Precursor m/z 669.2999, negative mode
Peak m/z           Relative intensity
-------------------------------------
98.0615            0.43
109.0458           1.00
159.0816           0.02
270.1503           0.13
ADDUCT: [2M-H]-
FORMULA: C18H22FNO4
SMILES: C1CCC1(C(=O)O)C(=O)N1CCC(O)(Cc2ccccc2F)CC1
NAME: 1-{4-[(2-fluorophenyl)methyl]-4-hydroxypiperidine-1-carbonyl}cyclobutane-1-carboxylic acid
INSTRUMENT: Bruker timsTOF Pro 2
COLLISION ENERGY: 60 eV
CCS: 245.6
